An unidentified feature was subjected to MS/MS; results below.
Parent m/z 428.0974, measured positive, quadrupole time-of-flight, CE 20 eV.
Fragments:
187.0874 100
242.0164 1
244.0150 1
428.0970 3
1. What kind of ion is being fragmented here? [M+H]+
2. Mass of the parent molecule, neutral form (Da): 427.0895
3. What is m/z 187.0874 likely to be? C11H11N2O+
4. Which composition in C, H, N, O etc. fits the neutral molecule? C21H22BrN3O2
5. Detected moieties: methoxy, tertiary amine, benzene ring, morpholine, pyrazole, aryl bromide
6. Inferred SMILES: COc1ccc(-c2n[nH]cc2CN2CCOC(c3ccccc3Br)C2)cc1
